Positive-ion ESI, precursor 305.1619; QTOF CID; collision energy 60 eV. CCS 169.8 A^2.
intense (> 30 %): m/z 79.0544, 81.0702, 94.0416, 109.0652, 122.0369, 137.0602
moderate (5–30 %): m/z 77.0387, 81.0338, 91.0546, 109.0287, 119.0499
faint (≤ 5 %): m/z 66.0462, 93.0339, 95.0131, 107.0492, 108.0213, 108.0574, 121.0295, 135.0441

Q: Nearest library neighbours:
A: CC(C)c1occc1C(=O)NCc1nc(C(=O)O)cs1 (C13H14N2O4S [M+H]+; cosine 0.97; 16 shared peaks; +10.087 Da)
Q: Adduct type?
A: [M+H]+
Q: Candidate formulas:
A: C12H21FN4O4 (-0.2 ppm), C15H20N4O3 (+3.6 ppm), C9H22F2N4O5 (-4.0 ppm), C12H24ClF3N2O (+5.6 ppm); 22 CHNOPSFCl formulas within 10 ppm
Q: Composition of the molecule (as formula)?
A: C15H20N4O3
Q: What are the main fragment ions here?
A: 137.0602 C8H9O2+, 109.0652 C7H9O+, 94.0416 C4H4N3+, 81.0702 C6H9+, 79.0544 C6H7+
Q: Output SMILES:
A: CC(C)c1occc1C(=O)N1CCCC(c2nnc(N)o2)C1
Q: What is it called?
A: 5-{1-[2-(propan-2-yl)furan-3-carbonyl]piperidin-3-yl}-1,3,4-oxadiazol-2-amine
